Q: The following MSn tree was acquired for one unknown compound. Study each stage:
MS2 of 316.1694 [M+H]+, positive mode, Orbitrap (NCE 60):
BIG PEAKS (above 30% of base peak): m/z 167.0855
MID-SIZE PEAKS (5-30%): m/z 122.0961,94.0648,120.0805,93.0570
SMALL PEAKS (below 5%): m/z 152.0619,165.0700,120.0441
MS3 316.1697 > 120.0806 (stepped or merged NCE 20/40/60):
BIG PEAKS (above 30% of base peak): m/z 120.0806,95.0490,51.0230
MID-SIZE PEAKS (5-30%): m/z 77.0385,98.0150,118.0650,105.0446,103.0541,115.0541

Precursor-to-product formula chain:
C22H22NO+ -(C14H12O)-> C8H10N+
Question: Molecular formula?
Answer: C22H21NO
Question: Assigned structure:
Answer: CCN(C(=O)Cc1ccc(-c2ccccc2)cc1)c1ccccc1
